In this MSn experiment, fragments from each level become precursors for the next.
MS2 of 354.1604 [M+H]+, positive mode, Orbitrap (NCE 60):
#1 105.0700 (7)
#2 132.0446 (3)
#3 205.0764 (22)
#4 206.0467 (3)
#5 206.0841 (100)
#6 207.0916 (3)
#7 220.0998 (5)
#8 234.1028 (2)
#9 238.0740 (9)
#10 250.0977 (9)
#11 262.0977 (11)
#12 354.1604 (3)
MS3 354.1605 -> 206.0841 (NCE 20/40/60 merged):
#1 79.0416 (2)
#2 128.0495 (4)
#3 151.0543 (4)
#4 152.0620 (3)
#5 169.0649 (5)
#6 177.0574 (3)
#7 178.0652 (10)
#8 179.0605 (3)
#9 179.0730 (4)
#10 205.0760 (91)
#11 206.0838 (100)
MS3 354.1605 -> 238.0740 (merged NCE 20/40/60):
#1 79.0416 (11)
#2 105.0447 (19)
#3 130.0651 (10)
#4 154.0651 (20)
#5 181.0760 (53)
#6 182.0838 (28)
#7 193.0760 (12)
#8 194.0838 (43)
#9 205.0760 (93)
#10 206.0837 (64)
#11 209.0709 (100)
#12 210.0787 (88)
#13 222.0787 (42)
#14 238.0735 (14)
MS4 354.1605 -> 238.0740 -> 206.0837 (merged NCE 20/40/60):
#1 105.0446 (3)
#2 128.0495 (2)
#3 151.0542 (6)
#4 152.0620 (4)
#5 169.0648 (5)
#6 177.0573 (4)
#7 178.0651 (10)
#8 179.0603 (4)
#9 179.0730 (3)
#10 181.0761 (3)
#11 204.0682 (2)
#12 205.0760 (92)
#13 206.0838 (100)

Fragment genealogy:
C23H20N3O+ -(C9H10NO)-> C14H10N2+
Neutral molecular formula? C23H19N3O
Structure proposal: O=C(NCCc1ccccc1)c1cc(-c2cccnc2)nc2ccccc12
